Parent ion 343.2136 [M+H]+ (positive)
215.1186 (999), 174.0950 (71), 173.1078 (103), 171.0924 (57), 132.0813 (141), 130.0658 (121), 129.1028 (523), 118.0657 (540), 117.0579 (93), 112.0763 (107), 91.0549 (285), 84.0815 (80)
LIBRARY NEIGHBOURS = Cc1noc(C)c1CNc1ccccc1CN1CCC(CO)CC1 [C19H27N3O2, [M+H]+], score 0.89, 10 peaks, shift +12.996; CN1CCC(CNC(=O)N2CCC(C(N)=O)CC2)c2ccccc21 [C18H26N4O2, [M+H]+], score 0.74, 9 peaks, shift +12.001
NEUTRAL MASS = 342.2056
FORMULA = C19H26N4O2
PRECURSOR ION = C19H27N4O2+
FRAGMENTS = 215.1186 C13H15N2O+; 129.1028 C6H13N2O+; 118.0657 C8H8N+
DIAGNOSTIC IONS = 91.0549 = benzyl/tropylium; 84.0815 = tetrahydropyridinium (piperidine type)
SMILES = C1CCN(Cc2ccccc2NCc2c(C)noc2C)CC1C(N)=O
NAME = 1-[(2-{[(3,5-dimethyl-1,2-oxazol-4-yl)methyl]amino}phenyl)methyl]piperidine-3-carboxamide
INSTRUMENT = Bruker timsTOF Pro 2
COLLISION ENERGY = 20/40/60 eV combined
CCS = 178.4
